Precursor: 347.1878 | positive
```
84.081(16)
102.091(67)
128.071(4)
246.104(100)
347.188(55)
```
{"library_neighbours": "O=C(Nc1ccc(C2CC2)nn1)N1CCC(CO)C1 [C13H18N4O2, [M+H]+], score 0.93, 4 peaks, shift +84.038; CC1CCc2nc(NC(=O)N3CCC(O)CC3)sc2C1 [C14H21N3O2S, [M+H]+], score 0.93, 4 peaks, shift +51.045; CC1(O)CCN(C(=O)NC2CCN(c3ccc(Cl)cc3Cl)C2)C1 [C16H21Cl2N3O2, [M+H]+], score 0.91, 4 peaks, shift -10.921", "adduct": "[M+H]+", "candidate_formulas": "C18H23FN4O2 (+0.1 ppm), C10H25ClF2N8O (-0.8 ppm), C18H31FOS2 (+1.4 ppm), C11H20F2N10O (+4.5 ppm); 22 CHNOPSFCl formulas within 5 ppm", "formula": "C18H23FN4O2", "groups": "alcohol; urea; benzene ring; piperidine; pyrazole; aryl fluoride", "smiles": "CCCc1c(NC(=O)N2CCC(O)CC2)cnn1-c1cccc(F)c1", "instrument": "Orbitrap ID-X", "collision_energy": "NCE 20%"}
